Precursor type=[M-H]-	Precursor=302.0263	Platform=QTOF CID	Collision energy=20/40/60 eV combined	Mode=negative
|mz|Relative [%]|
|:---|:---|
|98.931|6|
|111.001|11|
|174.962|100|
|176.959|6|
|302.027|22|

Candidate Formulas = C12H14ClNO4S (+1.2 ppm), C12H7FN5O2P (+4.7 ppm), C8H12F2NO7P (+5.4 ppm), C18H9NO2S (-6.0 ppm), C11H11F2N3OS2 (+8.0 ppm); 64 CHNOPSFCl formulas within 10 ppm
Formula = C12H14ClNO4S
Rdbe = 6
Smiles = O=C(O)C1CCCCN1S(=O)(=O)c1ccccc1Cl
